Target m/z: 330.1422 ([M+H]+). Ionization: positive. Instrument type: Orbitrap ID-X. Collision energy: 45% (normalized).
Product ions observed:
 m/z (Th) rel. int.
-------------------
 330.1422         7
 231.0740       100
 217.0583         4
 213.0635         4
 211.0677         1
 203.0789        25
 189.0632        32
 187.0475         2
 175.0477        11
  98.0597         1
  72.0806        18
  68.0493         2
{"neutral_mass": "329.1351", "precursor_ion": "C15H19F3N3O2+", "formula": "C15H18F3N3O2", "groups": "amide, aniline nitrogen, pyridine, morpholine, pyrrolidine, trifluoromethyl", "smiles": "O=C(C1CN(c2cccc(C(F)(F)F)n2)CCO1)N1CCCC1"}
